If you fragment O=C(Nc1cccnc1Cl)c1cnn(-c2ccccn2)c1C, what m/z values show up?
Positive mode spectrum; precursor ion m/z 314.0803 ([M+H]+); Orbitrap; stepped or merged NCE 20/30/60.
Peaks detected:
strong (>30%): 278.1034 [C15H12N5O+] 96.0442
medium (5-30%): 314.0802 [C15H13ClN5O+] 186.0660 [C10H8N3O+] 119.0601 185.0821 [C10H9N4+] 145.0395
weak (<5%): 131.0602 78.0337 [C5H4N+] 137.0344 158.0710 [C9H8N3+] 117.0571
